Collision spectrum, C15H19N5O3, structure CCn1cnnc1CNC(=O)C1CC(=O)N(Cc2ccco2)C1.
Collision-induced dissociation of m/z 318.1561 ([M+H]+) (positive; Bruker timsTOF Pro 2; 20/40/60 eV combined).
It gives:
strong (>30%): 81.035 [C5H5O+] 250.131 [C11H16N5O2+] 318.157 [C15H20N5O3+]
medium (5-30%): 98.072 [C4H8N3+] 110.072 [C5H8N3+] 127.099 [C5H11N4+] 193.073 [C8H9N4O2+] 221.104 [C10H13N4O2+]
